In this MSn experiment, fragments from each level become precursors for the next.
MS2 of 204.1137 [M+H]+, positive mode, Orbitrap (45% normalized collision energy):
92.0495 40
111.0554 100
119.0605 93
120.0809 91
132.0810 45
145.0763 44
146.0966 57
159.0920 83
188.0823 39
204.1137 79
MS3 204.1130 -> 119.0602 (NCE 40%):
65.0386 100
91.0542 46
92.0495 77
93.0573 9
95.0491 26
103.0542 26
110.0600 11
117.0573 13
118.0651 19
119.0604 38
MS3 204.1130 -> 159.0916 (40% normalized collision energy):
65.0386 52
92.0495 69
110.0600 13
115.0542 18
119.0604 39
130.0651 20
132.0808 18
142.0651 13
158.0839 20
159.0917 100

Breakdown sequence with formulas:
C11H14N3O+ -(C4H7NO)-> C7H7N2+
C11H14N3O+ -(CH3NO)-> C10H11N2+
{"formula": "C11H13N3O", "class": "Benzenoids > Benzene and substituted derivatives > Aniline and substituted anilines", "smiles": "CC1CC(=O)NN=C1c1ccc(N)cc1"}
